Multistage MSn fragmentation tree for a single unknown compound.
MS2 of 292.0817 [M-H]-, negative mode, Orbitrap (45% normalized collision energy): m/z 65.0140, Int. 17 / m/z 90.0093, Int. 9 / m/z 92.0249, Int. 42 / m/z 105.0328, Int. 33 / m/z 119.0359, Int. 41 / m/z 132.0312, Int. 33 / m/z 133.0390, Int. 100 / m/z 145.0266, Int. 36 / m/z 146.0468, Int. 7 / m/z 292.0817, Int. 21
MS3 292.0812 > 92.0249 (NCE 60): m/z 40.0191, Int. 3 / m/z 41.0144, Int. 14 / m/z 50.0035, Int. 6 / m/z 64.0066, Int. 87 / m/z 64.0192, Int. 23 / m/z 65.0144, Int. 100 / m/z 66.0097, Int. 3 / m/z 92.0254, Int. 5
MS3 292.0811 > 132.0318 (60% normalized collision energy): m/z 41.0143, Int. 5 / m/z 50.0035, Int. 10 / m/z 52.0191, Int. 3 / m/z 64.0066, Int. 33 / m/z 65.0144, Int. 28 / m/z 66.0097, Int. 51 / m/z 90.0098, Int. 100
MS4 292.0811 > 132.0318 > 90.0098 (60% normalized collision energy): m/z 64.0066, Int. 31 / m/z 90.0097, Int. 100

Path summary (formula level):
C13H9F3N5- -(C8H7F3)-> C5H2N5- -(CH2N2)-> C4N3-
{"formula": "C13H10F3N5", "smiles": "FC(F)(F)c1cccc(CNc2ncnc3[nH]ncc23)c1"}
